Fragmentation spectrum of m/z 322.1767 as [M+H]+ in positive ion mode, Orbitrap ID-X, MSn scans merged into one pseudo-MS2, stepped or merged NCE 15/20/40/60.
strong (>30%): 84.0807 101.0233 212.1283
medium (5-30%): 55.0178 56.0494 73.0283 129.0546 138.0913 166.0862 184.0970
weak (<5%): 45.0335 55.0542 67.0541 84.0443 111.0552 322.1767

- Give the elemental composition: C16H23N3O4
- Structure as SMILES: CCOC(=O)CCC(=O)N1CCCC(Oc2ccnc(C)n2)C1
